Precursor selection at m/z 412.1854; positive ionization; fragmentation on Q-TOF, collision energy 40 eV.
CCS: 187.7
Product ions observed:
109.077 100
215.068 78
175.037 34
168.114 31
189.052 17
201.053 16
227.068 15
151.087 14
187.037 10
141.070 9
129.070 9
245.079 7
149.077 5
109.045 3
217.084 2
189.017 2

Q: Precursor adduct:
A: [M+H]+
Q: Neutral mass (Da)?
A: 411.1770
Q: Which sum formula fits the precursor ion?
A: C20H25F3N3O3+
Q: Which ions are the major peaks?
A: 215.068 C11H10F3O+; 201.053 C10H8F3O+; 189.052 C9H8F3O+; 175.037 C8H6F3O+; 168.114 C8H14N3O+
Q: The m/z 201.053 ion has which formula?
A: C10H8F3O+
Q: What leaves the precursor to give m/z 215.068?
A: C9H15N3O2
Q: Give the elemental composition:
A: C20H24F3N3O3
Q: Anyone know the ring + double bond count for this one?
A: 9
Q: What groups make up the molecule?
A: amide; benzene ring; pyrazole; trifluoromethyl
Q: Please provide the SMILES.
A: Cc1nn(C)cc1CCC(=O)NC1(c2cccc(OC(F)(F)F)c2)CCOCC1
